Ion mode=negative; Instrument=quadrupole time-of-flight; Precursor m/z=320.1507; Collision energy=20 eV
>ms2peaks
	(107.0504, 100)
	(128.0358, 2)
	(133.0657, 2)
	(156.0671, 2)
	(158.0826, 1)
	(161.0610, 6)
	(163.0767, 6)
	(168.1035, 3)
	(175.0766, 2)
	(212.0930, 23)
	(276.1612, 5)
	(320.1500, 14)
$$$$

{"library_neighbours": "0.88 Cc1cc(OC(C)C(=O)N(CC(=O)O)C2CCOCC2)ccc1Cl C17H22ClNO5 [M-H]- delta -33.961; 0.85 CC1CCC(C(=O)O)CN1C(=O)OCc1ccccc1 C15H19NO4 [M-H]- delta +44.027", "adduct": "[M-H]-", "formula": "C17H23NO5", "fragments": "276.1612 C16H22NO3-, 212.0930 C10H14NO4-, 163.0767 C10H11O2-, 161.0610 C10H9O2-, 107.0504 C7H7O-", "rdbe": "7", "groups": "carboxylic acid, amide, benzene ring", "smiles": "Cc1cccc(OC(C)C(=O)N(CC(=O)O)C2CCOCC2)c1"}
